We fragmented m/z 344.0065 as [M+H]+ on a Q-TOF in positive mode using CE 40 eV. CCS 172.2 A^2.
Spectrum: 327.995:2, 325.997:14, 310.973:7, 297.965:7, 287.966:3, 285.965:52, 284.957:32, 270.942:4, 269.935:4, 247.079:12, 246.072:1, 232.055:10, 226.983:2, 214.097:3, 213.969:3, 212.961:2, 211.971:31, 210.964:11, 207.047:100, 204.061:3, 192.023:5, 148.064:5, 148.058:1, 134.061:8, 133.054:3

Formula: C12H14BrN3O2S
Neutral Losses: H2O (water) to 325.997
Name: 3-{[5-(3-bromo-4-methoxyphenyl)-4H-1,2,4-triazol-3-yl]sulfanyl}propan-1-ol
Smiles: COc1ccc(-c2nnc(SCCCO)[nH]2)cc1Br
